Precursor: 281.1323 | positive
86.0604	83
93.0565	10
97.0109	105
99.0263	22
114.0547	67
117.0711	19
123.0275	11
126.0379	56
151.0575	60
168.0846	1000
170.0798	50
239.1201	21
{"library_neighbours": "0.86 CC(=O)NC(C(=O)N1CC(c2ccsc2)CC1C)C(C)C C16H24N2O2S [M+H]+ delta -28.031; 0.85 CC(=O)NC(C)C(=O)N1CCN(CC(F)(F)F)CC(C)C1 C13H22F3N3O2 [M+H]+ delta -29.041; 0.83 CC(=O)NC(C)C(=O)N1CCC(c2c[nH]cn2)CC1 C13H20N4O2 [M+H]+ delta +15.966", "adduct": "[M+H]+", "formula": "C14H20N2O2S", "smiles": "CC(=O)NC(C)C(=O)N1CC(c2ccsc2)CC1C", "name": "N-{1-[2-methyl-4-(thiophen-3-yl)pyrrolidin-1-yl]-1-oxopropan-2-yl}acetamide", "instrument": "Bruker timsTOF Pro 2", "collision_energy": "20/40/60 eV combined", "ccs": "166.1"}
